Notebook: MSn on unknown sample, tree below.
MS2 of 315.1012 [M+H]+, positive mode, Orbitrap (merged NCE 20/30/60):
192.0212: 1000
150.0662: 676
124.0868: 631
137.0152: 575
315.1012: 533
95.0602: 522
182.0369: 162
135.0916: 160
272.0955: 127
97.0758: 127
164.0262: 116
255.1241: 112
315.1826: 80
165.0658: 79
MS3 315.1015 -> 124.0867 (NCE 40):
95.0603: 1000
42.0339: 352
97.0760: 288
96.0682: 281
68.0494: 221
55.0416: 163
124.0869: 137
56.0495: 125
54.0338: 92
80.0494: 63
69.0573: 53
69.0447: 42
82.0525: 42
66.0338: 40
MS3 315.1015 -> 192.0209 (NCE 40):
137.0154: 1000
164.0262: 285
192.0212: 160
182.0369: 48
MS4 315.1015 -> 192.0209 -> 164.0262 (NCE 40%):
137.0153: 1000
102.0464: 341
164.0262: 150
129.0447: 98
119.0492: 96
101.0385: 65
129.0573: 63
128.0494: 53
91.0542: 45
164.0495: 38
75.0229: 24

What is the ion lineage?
C16H16ClN4O+ -(C10H6ClNO)-> C6H10N3+
C16H16ClN4O+ -(C6H9N3)-> C10H7ClNO+ -(CO)-> C9H7ClN+
1. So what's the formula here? C16H15ClN4O
2. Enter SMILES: Cc1cc(Cl)cc2cc(C(=O)N3Cc4cnn(C)c4C3)[nH]c12
